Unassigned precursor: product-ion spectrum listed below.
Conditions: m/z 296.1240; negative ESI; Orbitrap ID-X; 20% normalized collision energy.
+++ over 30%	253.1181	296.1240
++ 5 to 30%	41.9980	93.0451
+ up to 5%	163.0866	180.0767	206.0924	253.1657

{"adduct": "[M-H]-", "neutral_mass": "297.1325", "fragments": "253.1181 C12H17N2O4-; 41.9980 CNO-", "neutral_losses": "CHNO (isocyanic acid) to 253.1181", "diagnostic_ions": "41.9980 = cyanate", "formula": "C13H19N3O5", "groups": "amide; alcohol; pyrimidine", "smiles": "CC(C)C(=O)Nc1ccn(C2CC(O)C(CO)O2)c(=O)n1"}
